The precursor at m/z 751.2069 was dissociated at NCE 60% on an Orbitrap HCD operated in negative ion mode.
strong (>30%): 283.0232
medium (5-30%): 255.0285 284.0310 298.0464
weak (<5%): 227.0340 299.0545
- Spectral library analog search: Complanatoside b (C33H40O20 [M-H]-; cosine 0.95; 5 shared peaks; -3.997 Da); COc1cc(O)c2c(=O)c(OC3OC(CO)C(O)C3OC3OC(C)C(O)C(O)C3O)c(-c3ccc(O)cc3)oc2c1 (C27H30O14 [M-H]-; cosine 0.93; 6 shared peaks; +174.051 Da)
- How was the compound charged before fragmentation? [M-H]-
- what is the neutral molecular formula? C34H40O19
- Compound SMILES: COc1cc(O)c2c(=O)c(OC3OC(COC(=O)CC(C)(O)CC(=O)O)C(OC4OC(C)C(O)C(O)C4O)C(O)C3O)c(-c3ccc(O)cc3)oc2c1
